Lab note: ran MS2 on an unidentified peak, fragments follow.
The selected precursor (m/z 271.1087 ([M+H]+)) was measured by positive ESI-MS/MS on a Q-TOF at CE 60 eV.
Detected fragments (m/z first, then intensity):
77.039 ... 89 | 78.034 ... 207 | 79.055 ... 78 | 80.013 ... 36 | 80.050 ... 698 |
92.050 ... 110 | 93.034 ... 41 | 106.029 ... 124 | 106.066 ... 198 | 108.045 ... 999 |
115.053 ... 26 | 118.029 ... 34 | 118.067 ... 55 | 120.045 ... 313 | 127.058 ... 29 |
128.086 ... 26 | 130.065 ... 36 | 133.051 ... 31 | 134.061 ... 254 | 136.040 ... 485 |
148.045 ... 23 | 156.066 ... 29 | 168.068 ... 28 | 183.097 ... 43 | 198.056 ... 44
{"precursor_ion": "C15H15N2O3+", "formula": "C15H14N2O3", "rdbe": "10", "smiles": "O=C(c1coc(C2CC2)n1)N1CCOc2ccccc21"}
